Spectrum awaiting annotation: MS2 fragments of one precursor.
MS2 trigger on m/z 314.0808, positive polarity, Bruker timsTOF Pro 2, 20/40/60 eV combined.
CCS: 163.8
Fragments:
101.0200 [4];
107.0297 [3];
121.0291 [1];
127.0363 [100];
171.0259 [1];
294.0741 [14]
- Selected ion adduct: [M+H]+
- What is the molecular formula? C15H11F4NO2
- Structure, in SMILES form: O=C(NCc1ccc(F)cc1F)c1ccccc1OC(F)F
